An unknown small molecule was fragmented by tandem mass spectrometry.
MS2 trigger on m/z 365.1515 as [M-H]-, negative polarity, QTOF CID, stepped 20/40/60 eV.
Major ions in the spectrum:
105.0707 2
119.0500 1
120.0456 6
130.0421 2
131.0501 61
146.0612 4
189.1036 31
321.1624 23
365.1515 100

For [M-H]- the neutral molecule weighs 365.1515 + 1.0073 = 366.1588.
Entry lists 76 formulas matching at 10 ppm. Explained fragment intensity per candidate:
C14H22N8O2S +0.4 ppm, 100%
C18H23FN2O5 -0.9 ppm, 100%
C21H22N2O4 +2.2 ppm, 100%
C11H20F2N8O4 +3.3 ppm, 100%
C16H23ClN6O2 +4.6 ppm, 100%
Equal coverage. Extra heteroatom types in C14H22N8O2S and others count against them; C21H22N2O4 stands (+2.2 ppm, RDBE 12).
Explaining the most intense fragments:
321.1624 C20H21N2O2-, loss of carbon dioxide (CO2)
189.1036 C11H13N2O-, loss of C10H8O3
146.0612 C9H8NO-, loss of C12H13NO3
131.0501 C9H7O-, loss of C12H14N2O3
120.0456 C7H6NO-, loss of C14H15NO3
Spectrum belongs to 4-{4-[2-(2-methylphenyl)acetyl]piperazine-1-carbonyl}benzoic acid (C21H22N2O4); structure given as Cc1ccccc1CC(=O)N1CCN(C(=O)c2ccc(C(=O)O)cc2)CC1.
